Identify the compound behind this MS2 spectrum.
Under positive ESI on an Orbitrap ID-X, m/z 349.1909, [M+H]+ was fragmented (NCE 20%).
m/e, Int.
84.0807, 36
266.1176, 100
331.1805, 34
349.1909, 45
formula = C22H24N2O2
smiles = C1CCCC(C(O)c2cc(-c3ccc(OC)cc3)nc3ccccc23)N1
